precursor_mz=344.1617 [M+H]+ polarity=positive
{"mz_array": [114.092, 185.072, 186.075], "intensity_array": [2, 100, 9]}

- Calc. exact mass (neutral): 343.1532
- Elemental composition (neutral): C18H21N3O4
- Structure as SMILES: COCC1(C(=O)O)CCCN1C(=O)c1cnn(C)c1-c1ccccc1
- Instrument: Bruker timsTOF Pro 2
- Which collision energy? 20/40/60 eV combined
- CCS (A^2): 176.5
